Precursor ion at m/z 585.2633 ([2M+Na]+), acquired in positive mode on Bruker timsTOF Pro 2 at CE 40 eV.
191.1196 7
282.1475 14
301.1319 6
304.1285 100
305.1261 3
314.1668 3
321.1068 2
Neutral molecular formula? C13H19N3O4. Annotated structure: CC(C)n1ccc(C(=O)N2CCOC(CC(=O)O)C2)n1.
